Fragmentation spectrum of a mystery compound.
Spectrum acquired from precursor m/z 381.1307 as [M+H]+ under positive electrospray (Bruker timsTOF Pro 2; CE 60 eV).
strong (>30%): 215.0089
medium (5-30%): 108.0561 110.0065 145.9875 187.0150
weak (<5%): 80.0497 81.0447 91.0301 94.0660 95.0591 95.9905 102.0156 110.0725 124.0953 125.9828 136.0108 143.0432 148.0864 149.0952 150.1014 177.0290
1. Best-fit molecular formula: C16H18F2N6OS
2. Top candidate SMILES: Cn1cc(N2CCC(NC(=O)c3cc4c(C(F)F)nn(C)c4s3)C2)cn1
